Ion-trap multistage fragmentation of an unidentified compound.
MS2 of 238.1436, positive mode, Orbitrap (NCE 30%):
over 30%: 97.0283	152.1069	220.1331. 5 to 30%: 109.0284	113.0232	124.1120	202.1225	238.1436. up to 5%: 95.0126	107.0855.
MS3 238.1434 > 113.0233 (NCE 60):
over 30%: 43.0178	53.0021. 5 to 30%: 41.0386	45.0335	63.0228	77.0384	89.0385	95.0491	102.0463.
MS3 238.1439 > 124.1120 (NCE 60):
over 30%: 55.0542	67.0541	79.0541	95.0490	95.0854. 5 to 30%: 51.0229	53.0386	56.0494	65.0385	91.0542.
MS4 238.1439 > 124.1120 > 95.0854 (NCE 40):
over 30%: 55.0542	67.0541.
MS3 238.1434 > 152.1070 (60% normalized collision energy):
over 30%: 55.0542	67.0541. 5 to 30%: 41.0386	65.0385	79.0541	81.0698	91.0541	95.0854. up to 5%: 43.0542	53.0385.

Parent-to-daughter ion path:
C13H20NO3+ -(C8H15N)-> C5H5O3+
C13H20NO3+ -(C5H6O3)-> C8H14N+ -(CH3N)-> C7H11+
C13H20NO3+ -(C4H6O2)-> C9H14NO+
adduct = [M+H]+
formula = C13H19NO3
smiles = O=C(O)C1(C(=O)N2CC3CCCCC3C2)CC1
